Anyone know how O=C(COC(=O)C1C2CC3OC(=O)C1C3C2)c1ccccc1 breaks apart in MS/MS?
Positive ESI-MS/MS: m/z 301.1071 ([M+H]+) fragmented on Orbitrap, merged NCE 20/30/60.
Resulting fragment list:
major (above 30% of base peak): m/z 91.0539 [C7H7+], 93.0696 [C7H9+], 183.0652 [C9H11O4+], 301.1071 [C17H17O5+]
moderate (5-30%): m/z 95.0488 [C6H7O+], 137.0596 [C8H9O2+], 165.0547 [C9H9O3+]
minor (below 5%): m/z 53.0383 [C4H5+], 77.0382 [C6H5+], 119.0490 [C8H7O+]
